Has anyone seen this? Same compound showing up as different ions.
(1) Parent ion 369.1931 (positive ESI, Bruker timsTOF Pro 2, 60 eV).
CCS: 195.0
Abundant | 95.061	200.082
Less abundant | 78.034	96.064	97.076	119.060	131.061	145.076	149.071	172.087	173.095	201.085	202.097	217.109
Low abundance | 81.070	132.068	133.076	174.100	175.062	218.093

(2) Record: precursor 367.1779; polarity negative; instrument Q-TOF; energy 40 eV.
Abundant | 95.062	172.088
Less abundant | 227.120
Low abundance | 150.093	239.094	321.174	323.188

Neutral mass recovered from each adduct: 368.1858 from 369.1931 as [M+H]+, 368.1852 from 367.1779 as [M-H]-.
{"formula": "C20H24N4O3", "fragments": "from the [M+H]+ precursor, 200.082 C11H10N3O+, 149.071 C8H9N2O+, 97.076 C5H9N2+, 95.061 C5H7N2+, 78.034 C5H4N+", "smiles": "c1(-n2nc(C)cc2C)ccc(C(=O)N2C(C(=O)O)CC3CCCCC32)cn1"}
